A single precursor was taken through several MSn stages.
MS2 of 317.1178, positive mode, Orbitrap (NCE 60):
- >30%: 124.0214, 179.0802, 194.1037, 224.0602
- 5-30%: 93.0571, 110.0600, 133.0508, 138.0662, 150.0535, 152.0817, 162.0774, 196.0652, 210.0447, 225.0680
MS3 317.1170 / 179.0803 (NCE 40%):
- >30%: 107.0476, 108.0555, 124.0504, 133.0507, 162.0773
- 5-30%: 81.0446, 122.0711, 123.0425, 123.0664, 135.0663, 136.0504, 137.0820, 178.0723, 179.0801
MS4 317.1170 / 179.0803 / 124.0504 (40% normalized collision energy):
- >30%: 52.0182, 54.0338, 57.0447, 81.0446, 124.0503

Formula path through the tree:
C14H17N6OS+, minus C7H8NS gives C7H9N5O+
Q: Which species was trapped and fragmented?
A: [M+H]+
Q: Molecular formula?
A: C14H16N6OS
Q: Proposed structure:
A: COc1nn(C)cc1-c1nnc(SCc2ccccn2)n1C
